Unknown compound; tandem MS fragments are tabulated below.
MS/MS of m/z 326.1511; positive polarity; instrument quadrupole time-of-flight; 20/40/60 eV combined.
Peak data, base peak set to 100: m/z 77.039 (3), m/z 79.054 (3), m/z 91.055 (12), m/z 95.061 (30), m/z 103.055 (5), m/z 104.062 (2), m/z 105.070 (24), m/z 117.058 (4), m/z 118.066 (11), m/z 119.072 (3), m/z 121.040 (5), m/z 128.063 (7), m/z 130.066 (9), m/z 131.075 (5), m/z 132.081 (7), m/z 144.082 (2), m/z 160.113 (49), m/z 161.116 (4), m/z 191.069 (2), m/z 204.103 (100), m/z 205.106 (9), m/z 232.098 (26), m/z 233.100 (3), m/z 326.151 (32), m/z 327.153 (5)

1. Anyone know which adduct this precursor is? [M+H]+
2. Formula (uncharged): C18H19N3O3
3. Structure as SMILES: N1(C(Cc2ccccc2)C(=O)Nc2ccncc2)CCCOC1=O
